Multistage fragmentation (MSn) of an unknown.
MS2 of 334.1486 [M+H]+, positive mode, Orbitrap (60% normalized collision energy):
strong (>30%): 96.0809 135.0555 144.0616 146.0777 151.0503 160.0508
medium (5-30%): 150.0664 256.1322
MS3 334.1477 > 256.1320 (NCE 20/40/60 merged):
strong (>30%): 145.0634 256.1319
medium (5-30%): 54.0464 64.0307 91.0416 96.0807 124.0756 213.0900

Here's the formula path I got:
C16H18F2N5O+ -(C2H2F2N)-> C14H16N4O+
FORMULA	C16H17F2N5O
SMILES	FC(F)CN1CCC(c2nc(-c3ccn4cncc4c3)no2)CC1
NAME	1-(2,2-difluoroethyl)-4-(3-{imidazo[1,5-a]pyridin-7-yl}-1,2,4-oxadiazol-5-yl)piperidine
